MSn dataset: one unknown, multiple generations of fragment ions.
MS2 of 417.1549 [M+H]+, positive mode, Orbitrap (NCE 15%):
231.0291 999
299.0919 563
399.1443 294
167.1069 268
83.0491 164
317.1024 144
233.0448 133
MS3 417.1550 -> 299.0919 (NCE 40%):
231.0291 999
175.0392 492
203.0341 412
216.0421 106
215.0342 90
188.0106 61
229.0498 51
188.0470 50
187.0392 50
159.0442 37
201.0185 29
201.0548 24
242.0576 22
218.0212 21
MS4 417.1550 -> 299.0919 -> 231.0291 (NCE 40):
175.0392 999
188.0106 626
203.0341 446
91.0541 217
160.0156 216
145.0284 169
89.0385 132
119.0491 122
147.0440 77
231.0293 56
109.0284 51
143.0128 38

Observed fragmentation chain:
C22H25O8+ -(C5H10O3)-> C17H15O5+ -(C5H8)-> C12H7O5+
Identify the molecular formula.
C22H24O8
Class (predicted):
Coumarins and derivatives / Furanocoumarins
Which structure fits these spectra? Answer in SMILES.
CC=C(C)C(=O)OC(COc1c2occc2c(OC)c2ccc(=O)oc12)C(C)(C)O
Compound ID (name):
[3-Hydroxy-1-(4-methoxy-7-oxofuro[3,2-g]chromen-9-yl)oxy-3-methylbutan-2-yl] (E)-2-methylbut-2-enoate
